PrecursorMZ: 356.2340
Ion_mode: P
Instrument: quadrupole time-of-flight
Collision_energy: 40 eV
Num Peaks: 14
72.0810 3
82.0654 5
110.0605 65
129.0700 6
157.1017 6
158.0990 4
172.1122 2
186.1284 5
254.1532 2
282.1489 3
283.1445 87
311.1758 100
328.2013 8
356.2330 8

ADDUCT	[M+H]+
FORMULA	C21H29N3O2
SMILES	c1ccc2c(c1)CN(C(=O)C1CC(=O)N(CCN(C)C)C1)CC21CCC1
